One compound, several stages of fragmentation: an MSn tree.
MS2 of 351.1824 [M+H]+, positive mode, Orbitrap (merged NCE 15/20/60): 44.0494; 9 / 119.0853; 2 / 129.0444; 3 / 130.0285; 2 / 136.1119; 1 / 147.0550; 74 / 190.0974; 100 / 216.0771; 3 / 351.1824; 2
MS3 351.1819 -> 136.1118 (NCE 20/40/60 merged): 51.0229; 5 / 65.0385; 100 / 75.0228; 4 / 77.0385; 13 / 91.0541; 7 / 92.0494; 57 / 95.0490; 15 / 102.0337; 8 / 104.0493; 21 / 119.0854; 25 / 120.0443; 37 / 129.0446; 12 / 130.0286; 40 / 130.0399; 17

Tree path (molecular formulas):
C20H23N4O2+ -(C11H9N3O2)-> C9H14N+
What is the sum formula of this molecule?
C20H22N4O2
Any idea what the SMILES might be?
Cc1cccc(CCNC(=O)N(C)Cc2nc3ccccc3c(=O)[nH]2)c1
